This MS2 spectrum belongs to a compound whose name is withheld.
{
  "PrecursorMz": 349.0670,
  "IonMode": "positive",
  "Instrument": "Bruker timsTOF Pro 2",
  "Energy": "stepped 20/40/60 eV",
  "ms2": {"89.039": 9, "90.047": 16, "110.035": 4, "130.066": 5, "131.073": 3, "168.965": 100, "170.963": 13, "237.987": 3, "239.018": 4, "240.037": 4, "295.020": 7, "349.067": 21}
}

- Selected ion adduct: [M+H]+
- Suggest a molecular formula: C15H17BrN4O
- Anyone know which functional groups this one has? amide, benzene ring, aryl bromide
- Top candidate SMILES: Cc1n[nH]nc1C(=O)N(Cc1cccc(Br)c1)CC1CC1
